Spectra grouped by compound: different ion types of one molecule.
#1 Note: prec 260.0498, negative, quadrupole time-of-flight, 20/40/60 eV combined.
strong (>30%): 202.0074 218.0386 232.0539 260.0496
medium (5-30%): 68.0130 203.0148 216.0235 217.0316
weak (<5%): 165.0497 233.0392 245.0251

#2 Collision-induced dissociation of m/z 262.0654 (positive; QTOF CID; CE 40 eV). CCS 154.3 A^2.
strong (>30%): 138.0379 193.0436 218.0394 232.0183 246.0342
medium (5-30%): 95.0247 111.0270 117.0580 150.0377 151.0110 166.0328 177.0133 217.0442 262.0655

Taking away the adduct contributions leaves 261.0571 from 260.0498 as [M-H]-, 261.0581 from 262.0654 as [M+H]+.
{"formula": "C12H11N3O2S", "fragments": "from the [M-H]- precursor, 232.0539 C11H10N3OS-; 218.0386 C10H8N3OS-; 216.0235 C10H6N3OS-; 202.0074 C9H4N3OS-; 68.0130 C3H2NO-", "smiles": "CC(C)c1csc2nc(-c3ccon3)[nH]c(=O)c12"}
